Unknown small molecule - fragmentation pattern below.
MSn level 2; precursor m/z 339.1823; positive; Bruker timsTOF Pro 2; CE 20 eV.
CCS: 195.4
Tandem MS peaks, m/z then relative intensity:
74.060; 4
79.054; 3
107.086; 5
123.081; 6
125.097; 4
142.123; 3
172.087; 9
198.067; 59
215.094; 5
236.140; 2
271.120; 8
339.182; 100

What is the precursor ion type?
[M+H]+
State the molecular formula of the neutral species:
C19H22N4O2
Give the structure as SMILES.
O=C(Nc1cnc(-c2ccccc2)nc1)NC1CCOC(C2CC2)C1
